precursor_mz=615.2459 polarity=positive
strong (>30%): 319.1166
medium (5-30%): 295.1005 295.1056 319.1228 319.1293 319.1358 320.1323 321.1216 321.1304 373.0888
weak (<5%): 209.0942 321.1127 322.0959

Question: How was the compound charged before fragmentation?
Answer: [2M+Na]+
Question: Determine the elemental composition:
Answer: C15H21ClN2O2
Question: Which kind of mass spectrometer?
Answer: Bruker timsTOF Pro 2
Question: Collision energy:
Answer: stepped 20/40/60 eV
Question: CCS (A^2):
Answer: 243.8
